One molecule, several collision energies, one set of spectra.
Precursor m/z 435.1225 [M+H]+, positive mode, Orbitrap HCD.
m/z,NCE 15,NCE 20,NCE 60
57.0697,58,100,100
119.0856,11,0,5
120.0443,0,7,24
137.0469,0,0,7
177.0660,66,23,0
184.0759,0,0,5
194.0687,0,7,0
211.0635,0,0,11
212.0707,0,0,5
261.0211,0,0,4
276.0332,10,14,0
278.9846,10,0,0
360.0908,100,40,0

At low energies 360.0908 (C18H18NO5S+) dominates the spectrum; 57.0697 (C4H9+) does so at high energies.
- Empirical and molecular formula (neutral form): C20H22N2O7S
- What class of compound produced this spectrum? Benzene and substituted derivatives / Benzoic acids and derivatives
- Please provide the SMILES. CC(C)(C)C(=O)Oc1ccc(S(=O)(=O)Nc2ccccc2C(=O)NCC(=O)O)cc1
- Compound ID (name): Sivelestat
